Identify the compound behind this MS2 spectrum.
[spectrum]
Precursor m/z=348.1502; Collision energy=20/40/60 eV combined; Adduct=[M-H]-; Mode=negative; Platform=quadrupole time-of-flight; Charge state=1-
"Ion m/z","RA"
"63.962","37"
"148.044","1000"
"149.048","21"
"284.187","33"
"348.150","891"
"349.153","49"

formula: C16H23N5O2S
smiles: O=S(=O)(NC1CCCC1)C1CCCN(c2nccn3cncc23)C1
